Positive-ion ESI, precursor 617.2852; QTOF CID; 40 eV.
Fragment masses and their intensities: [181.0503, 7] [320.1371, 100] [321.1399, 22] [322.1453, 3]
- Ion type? [2M+Na]+
- Neutral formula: C17H19N3O2
- Can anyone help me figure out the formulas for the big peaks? 320.1371 C17H19N3NaO2+
